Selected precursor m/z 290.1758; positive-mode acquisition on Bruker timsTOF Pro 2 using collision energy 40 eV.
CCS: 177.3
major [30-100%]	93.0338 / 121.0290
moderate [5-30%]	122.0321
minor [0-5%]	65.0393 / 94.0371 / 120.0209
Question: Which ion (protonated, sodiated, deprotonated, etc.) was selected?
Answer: [M+H]+
Question: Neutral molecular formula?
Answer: C17H23NO3
Question: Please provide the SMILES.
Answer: CC(C)=CCOc1cccc(C(=O)NCC2CCOC2)c1
